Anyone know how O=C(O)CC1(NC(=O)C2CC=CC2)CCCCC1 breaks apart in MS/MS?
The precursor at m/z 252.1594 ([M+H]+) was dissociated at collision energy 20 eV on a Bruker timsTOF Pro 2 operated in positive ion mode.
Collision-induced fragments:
67.054; 12 C5H7+
69.070; 6 C5H9+
81.070; 9 C6H9+
95.050; 6 C6H7O+
95.086; 2 C7H11+
98.097; 29 C6H12N+
112.076; 100 C6H10NO+
123.081; 52 C8H11O+
140.107; 15 C8H14NO+
141.091; 6 C8H13O2+
158.118; 66 C8H16NO2+
192.138; 17 C12H18NO+
234.149; 44 C14H20NO2+
252.160; 18 C14H22NO3+
